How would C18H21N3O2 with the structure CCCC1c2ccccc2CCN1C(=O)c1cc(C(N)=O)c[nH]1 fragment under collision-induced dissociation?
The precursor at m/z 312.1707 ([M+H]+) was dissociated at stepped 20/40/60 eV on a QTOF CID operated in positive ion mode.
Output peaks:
(91.055 89)(C7H7+) (94.030 94)(C5H4NO+) (105.071 150)(C8H9+) (115.055 137)(C9H7+) (117.071 707)(C9H9+) (120.009 99)(C6H2NO2+) (137.035 286)(C6H5N2O2+) (159.118 210)(C12H15+) (176.144 1000)(C12H18N+) (202.124 86)(C13H16NO+) (269.166 37)(C17H21N2O+) (312.171 524)(C18H22N3O2+)
CCS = 180.7
